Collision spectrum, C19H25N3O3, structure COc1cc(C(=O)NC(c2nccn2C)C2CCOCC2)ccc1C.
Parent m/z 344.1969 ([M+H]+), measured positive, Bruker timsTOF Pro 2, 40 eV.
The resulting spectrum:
strong (>30%): 149.1080 [C9H13N2+] 179.1188 [C10H15N2O+] 149.0609 [C9H9O2+]
medium (5-30%): 161.1081 [C10H13N2+] 96.0683 [C5H8N2+] 95.0610 [C5H7N2+] 147.0923 [C9H11N2+] 121.0669 [C8H9O+]
